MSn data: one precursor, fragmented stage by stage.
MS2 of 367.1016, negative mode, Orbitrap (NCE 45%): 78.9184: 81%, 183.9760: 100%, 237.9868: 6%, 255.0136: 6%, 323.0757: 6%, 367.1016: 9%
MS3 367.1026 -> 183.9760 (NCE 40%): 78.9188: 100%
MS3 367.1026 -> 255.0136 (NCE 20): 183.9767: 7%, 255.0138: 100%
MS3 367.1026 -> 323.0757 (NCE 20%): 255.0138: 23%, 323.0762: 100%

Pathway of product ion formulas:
C17H24BrN2O2- -(C10H17NO2)-> C7H7BrN-
C17H24BrN2O2- -(C7H12O)-> C10H12BrN2O-
C17H24BrN2O2- -(C2H4O)-> C15H20BrN2O-
Precursor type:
[M-H]-
What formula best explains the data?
C17H25BrN2O2
Structure, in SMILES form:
Cc1cc(NC(=O)C(C)N2CCCC(C(C)O)C2)ccc1Br
